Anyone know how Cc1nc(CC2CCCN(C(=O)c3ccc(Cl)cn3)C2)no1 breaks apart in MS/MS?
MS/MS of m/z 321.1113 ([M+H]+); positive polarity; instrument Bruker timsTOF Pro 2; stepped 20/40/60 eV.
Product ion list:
111.995 | 1.000
321.112 | 0.886
139.990 | 0.251
123.092 | 0.109
279.101 | 0.102
76.019 | 0.087
237.079 | 0.051
262.076 | 0.050
106.066 | 0.039
169.017 | 0.037
CCS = 172.0
